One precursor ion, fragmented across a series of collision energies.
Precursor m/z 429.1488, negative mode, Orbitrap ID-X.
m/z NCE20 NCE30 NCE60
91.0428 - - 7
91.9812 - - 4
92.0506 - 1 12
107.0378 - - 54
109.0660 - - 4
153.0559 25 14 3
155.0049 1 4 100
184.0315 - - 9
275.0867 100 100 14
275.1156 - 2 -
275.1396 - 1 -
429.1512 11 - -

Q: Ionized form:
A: [M-H]-
Q: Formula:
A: C22H26N2O5S
Q: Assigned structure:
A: CN(Cc1ccccc1)S(=O)(=O)c1ccc(NC(=O)C2CCCCC2C(=O)O)cc1
Q: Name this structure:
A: 2-[(4-{[benzyl(methyl)amino]sulfonyl}anilino)carbonyl]cyclohexanecarboxylic acid
